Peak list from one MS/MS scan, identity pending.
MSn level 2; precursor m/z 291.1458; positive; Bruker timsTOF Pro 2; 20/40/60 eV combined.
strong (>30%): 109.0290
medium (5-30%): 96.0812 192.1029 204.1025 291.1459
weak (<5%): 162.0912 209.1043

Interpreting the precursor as [M+H]+ gives M = 291.1458 - 1.0073, i.e. 290.1385 Da.
10 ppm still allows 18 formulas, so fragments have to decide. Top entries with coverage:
C9H21F3N4OS -1.0 ppm, 95%
C11H19FN4O4 -1.8 ppm, 98%
C14H18N4O3 +2.2 ppm, 100%
C9H19ClN8O +5.1 ppm, 100%
C8H19N8O2P +5.7 ppm, 100%
Tie-break: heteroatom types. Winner C14H18N4O3 (+2.2 ppm, RDBE 8); runner-up C9H19ClN8O needs more element kinds.
Top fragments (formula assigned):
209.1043 C9H13N4O2+, loss of C5H6O
204.1025 C12H14NO2+, loss of C2H5N3O
192.1029 C11H14NO2+, loss of C3H5N3O
109.0290 C6H5O2+, loss of C8H14N4O
96.0812 C6H10N+, loss of C8H9N3O3
Q: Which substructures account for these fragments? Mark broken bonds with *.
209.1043 *C(=O)N1CCCC(O)(Cn2ccnn2)C1
204.1025 *CC1(*)CCCN(C(=O)c2ccc(C)o2)C1
192.1029 *C1(*)CCCN(C(=O)c2ccc(C)o2)C1
109.0290 *C(=O)c1ccc(C)o1
Record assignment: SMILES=Cc1ccc(C(=O)N2CCCC(O)(Cn3ccnn3)C2)o1; formula=C14H18N4O3
